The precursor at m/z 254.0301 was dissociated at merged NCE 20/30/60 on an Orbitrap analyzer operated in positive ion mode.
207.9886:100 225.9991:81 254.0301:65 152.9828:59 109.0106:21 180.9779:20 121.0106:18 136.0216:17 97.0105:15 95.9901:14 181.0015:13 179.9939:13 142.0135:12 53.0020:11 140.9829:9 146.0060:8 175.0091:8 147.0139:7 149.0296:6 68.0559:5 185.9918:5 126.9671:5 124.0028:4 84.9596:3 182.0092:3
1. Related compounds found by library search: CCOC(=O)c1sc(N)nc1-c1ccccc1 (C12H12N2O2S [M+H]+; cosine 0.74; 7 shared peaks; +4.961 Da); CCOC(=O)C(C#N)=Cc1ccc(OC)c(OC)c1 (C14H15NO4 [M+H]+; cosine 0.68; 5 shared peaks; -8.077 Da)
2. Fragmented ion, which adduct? [M+H]+
3. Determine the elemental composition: C11H11NO2S2
4. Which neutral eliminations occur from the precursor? C2H4 (ethylene) to 225.9991, C2H6O (ethanol) to 207.9886
5. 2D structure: CCOC(=O)c1c(-c2cccs2)csc1N
